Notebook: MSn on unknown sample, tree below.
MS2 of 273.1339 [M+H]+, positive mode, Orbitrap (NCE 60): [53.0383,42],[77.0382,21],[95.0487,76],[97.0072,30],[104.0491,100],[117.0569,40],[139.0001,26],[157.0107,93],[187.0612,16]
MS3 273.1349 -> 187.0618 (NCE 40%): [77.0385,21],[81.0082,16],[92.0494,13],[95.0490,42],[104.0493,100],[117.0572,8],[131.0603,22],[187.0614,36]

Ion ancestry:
C14H17N4O2+ -(C5H10O)-> C9H7N4O+
formula: C14H16N4O2
smiles: COC(C(=O)Nc1cn(-c2ccccc2)nn1)C1CC1
